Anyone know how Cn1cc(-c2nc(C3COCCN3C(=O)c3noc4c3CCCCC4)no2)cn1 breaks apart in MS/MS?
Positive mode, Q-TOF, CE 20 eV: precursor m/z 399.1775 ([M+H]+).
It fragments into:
over 30%: [109.040 [C5H5N2O+], 249.124 [C13H17N2O3+]]
5 to 30%: [136.076 [C8H10NO+], 164.071 [C9H10NO2+], 191.118 [C11H15N2O+], 221.129 [C12H17N2O2+], 273.135 [C14H17N4O2+], 399.178 [C19H23N6O4+]]
up to 5%: [72.044 [C3H6NO+], 86.060 [C4H8NO+], 207.113 [C11H15N2O2+], 219.113 [C12H15N2O2+], 231.113 [C13H15N2O2+], 232.097 [C13H14NO3+], 262.094 [C11H12N5O3+], 371.183 [C18H23N6O3+]]
